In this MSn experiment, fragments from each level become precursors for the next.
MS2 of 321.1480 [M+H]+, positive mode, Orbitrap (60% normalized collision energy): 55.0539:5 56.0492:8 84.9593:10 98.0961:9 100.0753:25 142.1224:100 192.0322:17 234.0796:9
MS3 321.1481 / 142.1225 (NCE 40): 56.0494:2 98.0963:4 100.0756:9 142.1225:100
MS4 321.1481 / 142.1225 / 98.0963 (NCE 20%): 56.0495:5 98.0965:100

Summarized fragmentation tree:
C16H22ClN4O+, minus C8H6ClN3 gives C8H16NO+, minus C2H4O gives C6H12N+
1. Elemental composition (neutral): C16H21ClN4O
2. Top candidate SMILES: n1cnc(NCCCCN2CCOCC2)c2ccc(Cl)cc12
3. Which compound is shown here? 7-chloro-N-(4-morpholin-4-ylbutyl)quinazolin-4-amine
